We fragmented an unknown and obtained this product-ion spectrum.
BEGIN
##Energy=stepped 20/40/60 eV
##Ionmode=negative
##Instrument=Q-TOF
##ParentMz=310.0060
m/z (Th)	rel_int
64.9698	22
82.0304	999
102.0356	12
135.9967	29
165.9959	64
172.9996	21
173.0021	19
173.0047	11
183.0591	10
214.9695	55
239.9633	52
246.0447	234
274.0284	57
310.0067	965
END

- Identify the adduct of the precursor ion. [M-H]-
- Which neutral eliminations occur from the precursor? ClH (hydrogen chloride) to 274.0284
- Empirical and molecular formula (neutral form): C12H10ClN3O3S
- What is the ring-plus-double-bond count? 9
- Proposed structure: Cc1cnc(CNS(=O)(=O)c2ccc(C#N)cc2Cl)o1
